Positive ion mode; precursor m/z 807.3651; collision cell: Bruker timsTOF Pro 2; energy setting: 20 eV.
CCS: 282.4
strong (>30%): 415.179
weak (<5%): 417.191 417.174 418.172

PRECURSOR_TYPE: [2M+Na]+. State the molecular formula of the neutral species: C19H28N4O3S. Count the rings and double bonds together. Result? 8.
